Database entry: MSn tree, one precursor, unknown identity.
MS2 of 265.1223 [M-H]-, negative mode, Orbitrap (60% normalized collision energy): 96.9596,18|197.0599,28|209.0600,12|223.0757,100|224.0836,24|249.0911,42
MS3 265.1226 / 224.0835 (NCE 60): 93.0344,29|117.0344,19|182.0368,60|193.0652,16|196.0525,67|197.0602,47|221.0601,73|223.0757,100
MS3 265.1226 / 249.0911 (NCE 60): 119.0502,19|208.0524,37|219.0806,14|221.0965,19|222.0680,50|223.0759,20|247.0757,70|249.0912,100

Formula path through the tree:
C18H17O2-, minus C3H5 gives C15H12O2-
C18H17O2-, minus CH4 gives C17H13O2-
1. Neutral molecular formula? C18H18O2
2. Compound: Honokiol
3. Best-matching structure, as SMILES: C=CCc1ccc(O)c(-c2ccc(O)c(CC=C)c2)c1
